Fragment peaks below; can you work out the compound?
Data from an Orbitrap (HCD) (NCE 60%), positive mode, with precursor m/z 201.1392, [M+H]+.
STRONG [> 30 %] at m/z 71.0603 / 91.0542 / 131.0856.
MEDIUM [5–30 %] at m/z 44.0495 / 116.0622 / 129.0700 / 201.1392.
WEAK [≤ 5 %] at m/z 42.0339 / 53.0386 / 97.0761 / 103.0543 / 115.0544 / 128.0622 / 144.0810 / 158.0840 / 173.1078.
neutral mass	200.1313
precursor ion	C13H17N2+
fragments	131.0856 C10H11+, 91.0542 C7H7+, 71.0603 C3H7N2+
formula	C13H16N2
rdbe	7
name	Lopac-T-4264
smiles	c1ccc2c(c1)CCCC2C1=NCCN1
